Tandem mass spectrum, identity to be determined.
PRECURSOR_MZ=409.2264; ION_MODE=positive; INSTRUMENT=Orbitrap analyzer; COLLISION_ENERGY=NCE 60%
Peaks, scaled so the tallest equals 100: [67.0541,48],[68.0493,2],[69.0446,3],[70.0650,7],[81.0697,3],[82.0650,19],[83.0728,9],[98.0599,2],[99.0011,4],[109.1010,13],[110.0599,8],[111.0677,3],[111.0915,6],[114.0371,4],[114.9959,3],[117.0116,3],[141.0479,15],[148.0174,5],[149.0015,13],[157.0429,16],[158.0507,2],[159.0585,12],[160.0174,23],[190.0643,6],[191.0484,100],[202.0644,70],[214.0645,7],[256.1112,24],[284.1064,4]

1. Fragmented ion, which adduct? [M+H]+
2. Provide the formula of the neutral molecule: C20H32N4O3S
3. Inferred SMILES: CC(C)n1cnc(S(=O)(=O)N2CCC(C(=O)NCCC3=CCCCC3)CC2)c1
4. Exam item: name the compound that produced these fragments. N-[2-(CYCLOHEX-1-EN-1-YL)ETHYL]-1-{[1-(PROPAN-2-YL)-1H-IMIDAZOL-4-YL]SULFONYL}PIPERIDINE-4-CARBOXAMIDE
